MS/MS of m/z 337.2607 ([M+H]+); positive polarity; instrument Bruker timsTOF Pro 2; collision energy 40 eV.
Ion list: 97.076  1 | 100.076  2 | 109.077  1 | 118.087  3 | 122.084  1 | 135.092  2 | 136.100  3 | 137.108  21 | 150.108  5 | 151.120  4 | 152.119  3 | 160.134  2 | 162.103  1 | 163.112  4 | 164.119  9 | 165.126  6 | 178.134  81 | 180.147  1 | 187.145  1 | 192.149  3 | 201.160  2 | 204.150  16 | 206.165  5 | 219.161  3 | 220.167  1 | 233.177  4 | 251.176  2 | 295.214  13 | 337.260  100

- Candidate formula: C18H32N4O2
- Propose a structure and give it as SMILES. Cc1cc(N2CCN(CC(O)COC(C)C)CC2)nc(C(C)C)n1
